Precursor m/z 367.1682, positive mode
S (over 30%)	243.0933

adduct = [M+H]+
neutral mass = 366.1604
candidate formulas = C18H26N2O4S (-1.1 ppm), C19H19FN6O (+1.3 ppm), C12H27N6O3PS (+1.7 ppm); 79 CHNOPSFCl formulas within 10 ppm
formula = C19H19FN6O
precursor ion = C19H20FN6O+
smiles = c12c(c(C(=O)N3CCn4ncnc4C3)nn1-c1cccc(F)c1)CCCC2
instrument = Bruker timsTOF Pro 2
collision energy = 40 eV
ccs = 194.0
